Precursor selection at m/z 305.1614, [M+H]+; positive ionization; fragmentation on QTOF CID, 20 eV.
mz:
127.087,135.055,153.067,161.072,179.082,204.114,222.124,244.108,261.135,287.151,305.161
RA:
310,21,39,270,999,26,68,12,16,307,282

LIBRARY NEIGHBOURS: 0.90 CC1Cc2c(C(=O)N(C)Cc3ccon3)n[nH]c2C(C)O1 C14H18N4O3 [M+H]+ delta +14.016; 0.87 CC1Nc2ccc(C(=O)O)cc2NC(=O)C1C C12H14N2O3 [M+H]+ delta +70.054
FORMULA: C15H20N4O3
RDBE: 8
SMILES: c1(C(=O)N(C)Cc2cc(C)on2)n[nH]c2c1CC(C)OC2C
